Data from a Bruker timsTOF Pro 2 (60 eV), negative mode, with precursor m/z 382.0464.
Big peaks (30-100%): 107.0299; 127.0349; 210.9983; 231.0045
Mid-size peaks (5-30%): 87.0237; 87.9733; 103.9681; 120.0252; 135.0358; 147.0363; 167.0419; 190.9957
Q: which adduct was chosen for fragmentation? [M-H]-. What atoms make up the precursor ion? C16H11F3N3O3S-. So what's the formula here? C16H12F3N3O3S. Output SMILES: Cc1ccc(F)cc1-c1nnc(NS(=O)(=O)c2cccc(C(F)F)c2)o1.
